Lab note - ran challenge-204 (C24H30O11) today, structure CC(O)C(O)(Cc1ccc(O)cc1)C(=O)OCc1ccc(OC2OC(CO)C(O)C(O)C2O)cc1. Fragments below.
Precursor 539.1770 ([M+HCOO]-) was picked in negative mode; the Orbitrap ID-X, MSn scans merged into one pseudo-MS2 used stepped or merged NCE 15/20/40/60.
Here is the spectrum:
strong (>30%): 107.0501 225.0760
medium (5-30%): 135.0451 163.0400 181.0503 387.1274 493.1693
weak (<5%): 44.9980 119.0502 121.0294 133.0294 134.0373 179.0711 207.0657
